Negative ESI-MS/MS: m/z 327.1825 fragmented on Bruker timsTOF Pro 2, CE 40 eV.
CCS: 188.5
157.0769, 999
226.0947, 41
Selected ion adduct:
[M-H]-
Which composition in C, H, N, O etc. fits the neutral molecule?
C18H24N4O2
SMILES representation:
Cc1nccn1-c1ccc(C(C)NC(=O)N2CCCC2CO)cc1
